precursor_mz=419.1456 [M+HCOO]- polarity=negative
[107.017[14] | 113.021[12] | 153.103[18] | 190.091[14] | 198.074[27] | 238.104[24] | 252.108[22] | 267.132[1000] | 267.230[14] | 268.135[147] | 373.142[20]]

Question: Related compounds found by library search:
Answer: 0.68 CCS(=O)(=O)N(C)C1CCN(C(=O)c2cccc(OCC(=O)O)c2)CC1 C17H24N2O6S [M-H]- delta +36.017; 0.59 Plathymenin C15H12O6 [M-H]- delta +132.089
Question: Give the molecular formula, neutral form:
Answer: C17H24F2N2O3S
Question: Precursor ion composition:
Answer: C18H25F2N2O5S-
Question: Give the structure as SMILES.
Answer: CCCS(=O)(=O)N1CCCC(C(=O)NC(C)c2ccc(F)c(F)c2)C1
Question: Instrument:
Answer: Bruker timsTOF Pro 2
Question: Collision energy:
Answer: 40 eV
Question: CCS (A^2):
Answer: 193.9
